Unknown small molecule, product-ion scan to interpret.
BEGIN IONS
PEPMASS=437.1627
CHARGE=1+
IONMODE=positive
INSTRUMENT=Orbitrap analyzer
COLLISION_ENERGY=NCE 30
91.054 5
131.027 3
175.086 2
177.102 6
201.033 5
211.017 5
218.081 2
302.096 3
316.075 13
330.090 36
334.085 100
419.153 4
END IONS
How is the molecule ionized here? [M+H]+. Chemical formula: C23H24N4O3S. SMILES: Cc1ccc(NC(=O)c2cnc(SCC(=O)NCc3ccccc3)n(C)c2=O)cc1C.
